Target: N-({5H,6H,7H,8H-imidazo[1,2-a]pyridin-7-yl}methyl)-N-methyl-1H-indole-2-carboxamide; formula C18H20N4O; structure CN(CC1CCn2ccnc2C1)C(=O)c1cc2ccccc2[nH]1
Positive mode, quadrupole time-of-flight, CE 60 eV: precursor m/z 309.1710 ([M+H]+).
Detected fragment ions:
81.0447 14 C4H5N2+
82.0524 2 C4H6N2+
89.0385 31
95.0602 3 C5H7N2+
106.0527 7 C6H6N2+
107.0604 11 C6H7N2+
116.0497 23 C8H6N+
119.0606 18 C7H7N2+
120.0683 17 C7H8N2+
121.0763 22 C7H9N2+
133.0761 10 C8H9N2+
135.0921 100 C8H11N2+
144.0446 22 C9H6NO+
166.1344 6 C9H16N3+
Ion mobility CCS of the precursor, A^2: 176.2
